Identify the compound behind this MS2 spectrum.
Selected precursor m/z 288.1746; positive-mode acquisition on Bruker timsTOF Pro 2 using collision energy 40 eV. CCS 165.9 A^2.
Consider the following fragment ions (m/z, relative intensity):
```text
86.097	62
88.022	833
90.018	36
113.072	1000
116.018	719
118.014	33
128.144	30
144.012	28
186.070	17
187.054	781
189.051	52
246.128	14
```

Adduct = [M+H]+
Formula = C13H25N3O2S
Smiles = CC(C)N(CCNC(=O)CN1CSCC1=O)C(C)C
Name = N-{2-[bis(propan-2-yl)amino]ethyl}-2-(4-oxo-1,3-thiazolidin-3-yl)acetamide
